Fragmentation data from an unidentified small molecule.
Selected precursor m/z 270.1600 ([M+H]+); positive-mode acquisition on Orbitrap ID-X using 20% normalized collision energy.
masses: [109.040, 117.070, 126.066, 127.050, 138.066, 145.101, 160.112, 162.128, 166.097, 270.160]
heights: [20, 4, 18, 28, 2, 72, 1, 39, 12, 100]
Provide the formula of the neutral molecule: C16H19N3O
functional_groups: amide; benzene ring; pyrazole
SMILES: CCC1Cc2ccccc2CN1C(=O)c1cc(C)[nH]n1
